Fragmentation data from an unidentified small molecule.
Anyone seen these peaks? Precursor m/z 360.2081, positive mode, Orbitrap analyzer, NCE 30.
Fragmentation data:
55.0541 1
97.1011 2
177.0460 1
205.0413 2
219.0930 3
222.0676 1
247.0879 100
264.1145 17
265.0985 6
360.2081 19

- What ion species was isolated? [M+H]+
- Write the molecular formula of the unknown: C20H26FN3O2
- Compound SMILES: CCCOc1cn(-c2ccc(F)cc2)nc1C(=O)NC1CCCCC1C
